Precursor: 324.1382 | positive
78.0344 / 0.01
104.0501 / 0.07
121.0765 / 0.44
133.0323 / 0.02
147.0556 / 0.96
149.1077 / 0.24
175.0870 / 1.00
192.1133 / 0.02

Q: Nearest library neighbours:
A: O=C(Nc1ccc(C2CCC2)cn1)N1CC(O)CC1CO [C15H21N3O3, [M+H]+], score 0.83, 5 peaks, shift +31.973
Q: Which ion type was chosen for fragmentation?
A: [M+H]+
Q: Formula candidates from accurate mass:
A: C15H21N3O3S (+1.7 ppm), C12H19F6NO2 (-3.3 ppm), C12H20ClF2N5O (-4.7 ppm); 41 CHNOPSFCl formulas within 10 ppm
Q: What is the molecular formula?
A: C15H21N3O3S
Q: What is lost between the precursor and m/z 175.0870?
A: C5H11NO2S
Q: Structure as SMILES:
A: CC1(NC(=O)Nc2ccc(C3CCC3)cn2)CCS(=O)(=O)C1
Q: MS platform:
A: Bruker timsTOF Pro 2
Q: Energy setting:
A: 40 eV
Q: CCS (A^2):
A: 177.1
